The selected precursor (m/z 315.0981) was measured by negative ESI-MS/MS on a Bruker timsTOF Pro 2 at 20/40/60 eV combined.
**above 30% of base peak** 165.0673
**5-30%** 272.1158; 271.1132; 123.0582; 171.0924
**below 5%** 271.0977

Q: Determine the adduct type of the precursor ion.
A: [M-H]-
Q: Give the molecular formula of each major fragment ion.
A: 271.1132 C15H15N2O3-; 123.0582 C6H7N2O-
Q: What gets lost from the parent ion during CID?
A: CO2 (carbon dioxide) to 271.1132
Q: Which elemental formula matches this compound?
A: C16H16N2O5
Q: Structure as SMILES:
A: Cc1nc(C(=O)N2CCOc3ccccc3C2C(=O)O)c(C)o1
